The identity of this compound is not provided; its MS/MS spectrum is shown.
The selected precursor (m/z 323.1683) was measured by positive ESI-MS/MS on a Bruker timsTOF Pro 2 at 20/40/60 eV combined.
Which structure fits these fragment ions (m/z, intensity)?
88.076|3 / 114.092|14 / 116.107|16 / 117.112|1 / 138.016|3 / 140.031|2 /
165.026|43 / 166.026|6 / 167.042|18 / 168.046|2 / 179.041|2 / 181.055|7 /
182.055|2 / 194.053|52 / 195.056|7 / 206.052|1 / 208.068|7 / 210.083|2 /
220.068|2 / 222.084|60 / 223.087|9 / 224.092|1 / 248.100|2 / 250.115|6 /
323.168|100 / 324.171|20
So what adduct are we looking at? [M+H]+. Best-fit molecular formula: C16H20F2N4O. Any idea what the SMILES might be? CC(CO)N1CCCN(c2cnc3cc(F)c(F)cc3n2)CC1.
